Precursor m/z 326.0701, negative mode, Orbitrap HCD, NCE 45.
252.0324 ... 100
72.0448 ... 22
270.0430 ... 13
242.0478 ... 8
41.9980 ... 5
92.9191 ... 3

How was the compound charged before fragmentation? [M-H]-
Determine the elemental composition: C17H14ClN3O2
Assign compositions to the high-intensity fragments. 270.0430 C14H9ClN3O-; 252.0324 C14H7ClN3-; 41.9980 CNO-
Structure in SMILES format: CCC(=O)Nc1ccccc1-c1nc2cc(Cl)ccc2[nH]c1=O
